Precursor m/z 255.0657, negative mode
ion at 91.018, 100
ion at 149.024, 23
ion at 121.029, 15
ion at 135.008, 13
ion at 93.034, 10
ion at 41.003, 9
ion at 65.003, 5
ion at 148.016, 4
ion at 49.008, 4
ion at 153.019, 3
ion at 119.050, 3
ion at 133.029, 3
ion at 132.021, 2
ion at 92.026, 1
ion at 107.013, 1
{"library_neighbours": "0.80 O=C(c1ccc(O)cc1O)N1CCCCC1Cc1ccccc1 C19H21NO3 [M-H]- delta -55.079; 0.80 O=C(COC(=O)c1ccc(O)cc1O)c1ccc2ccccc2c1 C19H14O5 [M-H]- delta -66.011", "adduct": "[M-H]-", "formula": "C15H12O4", "fragments": "149.024 C8H5O3-; 121.029 C7H5O2-; 91.018 C6H3O-", "class": "Isoflavonoids / Isoflavans", "np_class": "Shikimates and Phenylpropanoids; Isoflavonoids", "smiles": "O=C1c2ccc(O)cc2OCC1c1ccc(O)cc1", "name": "dihydrodaidzein", "main_family": "Fabaceae", "instrument": "Orbitrap ID-X", "collision_energy": "NCE 60%"}
